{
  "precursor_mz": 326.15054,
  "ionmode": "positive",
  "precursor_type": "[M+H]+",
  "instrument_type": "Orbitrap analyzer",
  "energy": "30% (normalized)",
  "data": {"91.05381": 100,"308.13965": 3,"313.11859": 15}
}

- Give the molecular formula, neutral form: C18H19N3O3
- Fragment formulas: 91.05381 C7H7+
- Substructure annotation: amide; benzene ring; pyridine
- Structure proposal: O=C(NC)c1cc(C(=O)NC2CC2)cn(Cc2ccccc2)c1=O
